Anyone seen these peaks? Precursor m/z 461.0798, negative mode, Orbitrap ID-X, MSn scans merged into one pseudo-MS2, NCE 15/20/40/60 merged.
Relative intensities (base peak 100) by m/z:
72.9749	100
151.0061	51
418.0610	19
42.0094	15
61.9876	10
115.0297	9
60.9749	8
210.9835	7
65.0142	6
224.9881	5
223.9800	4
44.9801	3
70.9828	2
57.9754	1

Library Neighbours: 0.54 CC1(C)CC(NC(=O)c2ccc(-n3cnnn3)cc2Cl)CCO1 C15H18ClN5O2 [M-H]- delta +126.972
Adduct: [M-H]-
Neutral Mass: 462.0877
Formula: C19H19ClN6O4S
Smiles: COc1ccc(C=NNC(=O)CSc2nnnn2-c2ccc(Cl)cc2)c(OC)c1OC
